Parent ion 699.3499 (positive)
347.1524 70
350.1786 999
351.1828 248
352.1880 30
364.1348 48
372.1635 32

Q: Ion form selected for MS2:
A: [2M+H]+
Q: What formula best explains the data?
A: C17H21F2N5O
Q: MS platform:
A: Bruker timsTOF Pro 2
Q: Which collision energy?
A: 20 eV
Q: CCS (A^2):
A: 245.0
